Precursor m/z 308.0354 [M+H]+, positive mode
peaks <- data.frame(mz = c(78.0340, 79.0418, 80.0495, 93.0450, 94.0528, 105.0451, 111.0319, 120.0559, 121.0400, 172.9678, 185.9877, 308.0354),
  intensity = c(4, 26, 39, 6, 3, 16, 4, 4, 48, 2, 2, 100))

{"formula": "C14H11Cl2N3O", "groups": "amide; benzene ring; pyridine; aryl chloride", "smiles": "CC(=NNC(=O)c1ccncc1)c1ccc(Cl)c(Cl)c1", "instrument": "Orbitrap ID-X", "collision_energy": "stepped or merged NCE 20/45/60"}
